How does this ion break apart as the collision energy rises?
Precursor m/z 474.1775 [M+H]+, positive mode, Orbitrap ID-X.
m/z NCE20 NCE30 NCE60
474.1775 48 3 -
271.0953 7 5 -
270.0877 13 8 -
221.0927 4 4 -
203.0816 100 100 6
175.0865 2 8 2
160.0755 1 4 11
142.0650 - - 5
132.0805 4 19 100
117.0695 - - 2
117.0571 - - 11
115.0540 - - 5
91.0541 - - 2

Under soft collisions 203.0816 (C11H11N2O2+) leads; under hard collisions 132.0805 (C9H10N+) leads.
Q: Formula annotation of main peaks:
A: 270.0877 C14H12N3O3+; 203.0816 C11H11N2O2+; 160.0755 C10H10NO+; 132.0805 C9H10N+; 117.0571 C8H7N+
Q: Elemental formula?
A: C25H23N5O5
Q: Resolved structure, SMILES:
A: Cc1cc(-c2cc(C(=O)NCc3cccc(C4(C)NC(=O)NC4=O)c3)c3c(C)noc3n2)c(C)o1
